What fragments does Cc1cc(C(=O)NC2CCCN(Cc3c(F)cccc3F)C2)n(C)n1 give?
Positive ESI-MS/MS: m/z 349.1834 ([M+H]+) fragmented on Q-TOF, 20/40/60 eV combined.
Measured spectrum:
101.020 24
107.029 21 C7H4F+
123.056 160 C6H7N2O+
127.036 999 C7H5F2+
206.129 59 C11H16N3O+
210.109 350 C12H14F2N+
349.184 563 C18H23F2N4O+
Collision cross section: 187.8
